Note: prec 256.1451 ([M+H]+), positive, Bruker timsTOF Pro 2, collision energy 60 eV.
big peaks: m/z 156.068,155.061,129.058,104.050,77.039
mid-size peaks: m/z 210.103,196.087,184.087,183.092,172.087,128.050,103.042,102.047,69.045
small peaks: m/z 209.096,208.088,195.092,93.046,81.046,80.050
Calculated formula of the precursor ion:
C15H18N3O+
What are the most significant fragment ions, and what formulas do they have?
210.103 C13H12N3+; 196.087 C12H10N3+; 184.087 C11H10N3+; 183.092 C12H11N2+; 172.087 C10H10N3+; 156.068 C10H8N2+; 155.061 C10H7N2+; 77.039 C6H5+
Candidate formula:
C15H17N3O
Compound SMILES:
c1ccc(-c2nccc(NCC3CCCO3)n2)cc1
